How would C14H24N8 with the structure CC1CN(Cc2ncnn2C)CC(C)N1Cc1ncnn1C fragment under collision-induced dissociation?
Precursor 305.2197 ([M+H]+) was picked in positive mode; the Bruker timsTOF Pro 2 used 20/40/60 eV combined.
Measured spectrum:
- HIGH [> 30 %]: 126.116 [C7H14N2+], 139.124 [C8H15N2+], 222.172 [C11H20N5+]
- MID [5–30 %]: 97.076, 111.092 [C6H11N2+], 125.108 [C7H13N2+], 305.220 [C14H25N8+]
- LOW [≤ 5 %]: 82.065 [C5H8N+], 84.081 [C5H10N+], 96.081 [C6H10N+], 98.097 [C6H12N+], 124.100 [C7H12N2+]
CCS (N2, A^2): 170.6
